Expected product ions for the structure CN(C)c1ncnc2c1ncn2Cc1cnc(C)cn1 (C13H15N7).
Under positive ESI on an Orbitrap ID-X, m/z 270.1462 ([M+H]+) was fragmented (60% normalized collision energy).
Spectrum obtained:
30-100% | 80.049 164.093 125.071
5-30% | 107.060 134.059 66.034 53.038 42.034 121.051 149.069 162.077
0-5% | 120.043
